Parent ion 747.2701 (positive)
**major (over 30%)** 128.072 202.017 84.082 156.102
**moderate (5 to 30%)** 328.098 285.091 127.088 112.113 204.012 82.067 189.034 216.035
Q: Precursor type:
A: [2M+H]+
Q: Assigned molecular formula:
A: C15H23N3O6S
Q: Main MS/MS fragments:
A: 202.017 C7H8NO4S+; 156.102 C8H14NO2+; 128.072 C6H10NO2+; 127.088 C6H11N2O+; 112.113 C7H14N+; 84.082 C5H10N+; 82.067 C5H8N+
Q: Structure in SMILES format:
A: CCOC(=O)N1CCC(NS(=O)(=O)c2cc(C(=O)OC)n(C)c2)CC1
Q: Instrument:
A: Bruker timsTOF Pro 2
Q: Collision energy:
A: 60 eV
Q: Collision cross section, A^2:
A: 259.2
